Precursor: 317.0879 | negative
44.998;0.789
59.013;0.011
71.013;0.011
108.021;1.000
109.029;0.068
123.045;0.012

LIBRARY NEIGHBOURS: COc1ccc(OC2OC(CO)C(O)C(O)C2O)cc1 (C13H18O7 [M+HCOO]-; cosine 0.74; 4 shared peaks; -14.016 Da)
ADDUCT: [M+HCOO]-
CANDIDATE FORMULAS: C12H16O7 (+0.3 ppm), C10H18F2O4S (+1.1 ppm), C13H15ClF2N2 (+1.9 ppm), C13H20O2S2 (-2.8 ppm); 16 CHNOPSFCl formulas within 5 ppm
FORMULA: C12H16O7
RDBE: 5
CLASS: Organic oxygen compounds > Organooxygen compounds > Carbohydrates and carbohydrate conjugates
SMILES: OCC1OC(Oc2ccc(O)cc2)C(O)C(O)C1O
REPORTED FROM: Arctostaphylos uva-ursi, Pyrus communis and 45 more
INSTRUMENT: Orbitrap ID-X
COLLISION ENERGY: NCE 60
